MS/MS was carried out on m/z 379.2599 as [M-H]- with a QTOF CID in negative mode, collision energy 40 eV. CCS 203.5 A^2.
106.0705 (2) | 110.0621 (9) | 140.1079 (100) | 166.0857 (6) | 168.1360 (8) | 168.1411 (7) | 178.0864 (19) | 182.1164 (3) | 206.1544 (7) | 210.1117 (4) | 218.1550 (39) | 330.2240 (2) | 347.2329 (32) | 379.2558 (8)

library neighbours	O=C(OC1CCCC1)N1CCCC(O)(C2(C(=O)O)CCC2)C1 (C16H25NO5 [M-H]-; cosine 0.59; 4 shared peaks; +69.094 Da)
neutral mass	380.2675
candidate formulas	C19H38F2N2OS (-0.3 ppm), C21H36N2O4 (-0.9 ppm), C15H37N6O3P (+1.8 ppm), C19H41O5P (-5.2 ppm); 26 CHNOPSFCl formulas within 10 ppm
formula	C21H36N2O4
fragments	347.2329 C20H31N2O3-, 218.1550 C14H20NO-, 178.0864 C10H12NO2-, 140.1079 C8H14NO-, 110.0621 C6H8NO-
groups	amide, alcohol, methoxy, piperidine
smiles	C1CN(C(=O)C2(CC)CCCC2)CCC1(O)CNC(=O)C1(CCOC)CC1
